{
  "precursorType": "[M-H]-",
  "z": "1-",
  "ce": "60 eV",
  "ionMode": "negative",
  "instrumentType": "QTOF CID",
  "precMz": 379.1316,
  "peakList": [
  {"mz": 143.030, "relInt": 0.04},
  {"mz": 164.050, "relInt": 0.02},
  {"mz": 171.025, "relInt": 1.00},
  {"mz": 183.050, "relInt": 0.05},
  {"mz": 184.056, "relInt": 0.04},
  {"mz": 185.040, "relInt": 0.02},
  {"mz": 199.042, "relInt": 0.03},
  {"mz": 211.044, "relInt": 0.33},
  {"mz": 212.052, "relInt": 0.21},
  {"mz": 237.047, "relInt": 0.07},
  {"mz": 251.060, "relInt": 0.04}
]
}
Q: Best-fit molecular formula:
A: C19H17FN6O2
Q: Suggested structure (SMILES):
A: CCCC(NC(=O)c1ccc2noc(-c3ccc(F)cc3)c2c1)c1nnn[nH]1
